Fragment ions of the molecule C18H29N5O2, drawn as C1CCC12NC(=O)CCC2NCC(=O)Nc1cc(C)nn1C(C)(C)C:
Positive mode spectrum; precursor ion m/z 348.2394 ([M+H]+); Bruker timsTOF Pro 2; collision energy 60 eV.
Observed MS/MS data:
98.0723 100 C4H8N3+
138.0923 81 C8H12NO+
150.0922 38 C9H12NO+
82.0665 36 C5H8N+
122.0974 35 C8H12N+
94.0664 34 C6H8N+
110.0608 32 C6H8NO+
96.0822 31 C6H10N+
110.0974 21 C7H12N+
95.0865 17 C7H11+
84.0818 15 C5H10N+
93.0708 13 C7H9+
91.0553 11 C7H7+
121.0656 9 C8H9O+
79.0554 9 C6H7+
77.0399 8 C6H5+
120.0815 8 C8H10N+
80.0506 8 C5H6N+
81.0460 7 C4H5N2+
105.0705 7 C8H9+
